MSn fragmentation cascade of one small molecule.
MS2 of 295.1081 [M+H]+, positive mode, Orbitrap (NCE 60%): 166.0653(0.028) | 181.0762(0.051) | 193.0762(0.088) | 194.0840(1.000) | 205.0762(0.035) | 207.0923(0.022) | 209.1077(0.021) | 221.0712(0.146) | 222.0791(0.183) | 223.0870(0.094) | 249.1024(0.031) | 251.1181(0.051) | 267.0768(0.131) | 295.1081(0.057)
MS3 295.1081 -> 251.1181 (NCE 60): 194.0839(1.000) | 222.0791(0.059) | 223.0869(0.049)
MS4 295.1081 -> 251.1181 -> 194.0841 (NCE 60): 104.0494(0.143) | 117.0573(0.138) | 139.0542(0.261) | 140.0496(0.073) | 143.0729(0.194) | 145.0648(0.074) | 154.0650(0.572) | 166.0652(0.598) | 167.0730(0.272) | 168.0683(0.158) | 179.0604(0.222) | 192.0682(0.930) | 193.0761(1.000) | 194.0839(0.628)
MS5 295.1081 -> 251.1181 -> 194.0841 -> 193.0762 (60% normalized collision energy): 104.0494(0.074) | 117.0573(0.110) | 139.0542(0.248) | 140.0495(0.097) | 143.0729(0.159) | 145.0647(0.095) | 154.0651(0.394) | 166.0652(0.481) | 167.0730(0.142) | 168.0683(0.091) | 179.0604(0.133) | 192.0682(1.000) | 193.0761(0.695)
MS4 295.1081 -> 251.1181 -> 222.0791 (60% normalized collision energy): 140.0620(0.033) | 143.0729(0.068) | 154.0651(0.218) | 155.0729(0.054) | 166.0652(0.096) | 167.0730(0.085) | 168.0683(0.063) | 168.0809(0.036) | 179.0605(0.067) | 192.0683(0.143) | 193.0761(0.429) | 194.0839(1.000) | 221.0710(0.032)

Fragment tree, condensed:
C17H15N2O3+ -(CO2)-> C16H15N2O+ -(C3H5O)-> C13H10N2+ -(H)-> C13H9N2+
C17H15N2O3+ -(CO2)-> C16H15N2O+ -(C2H5)-> C14H10N2O+
Q: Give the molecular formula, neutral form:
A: C17H14N2O3
Q: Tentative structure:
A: CCn1cc(C(=O)O)c(=O)c2ccc(-c3ccncc3)cc21
Q: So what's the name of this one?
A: Rosoxacin
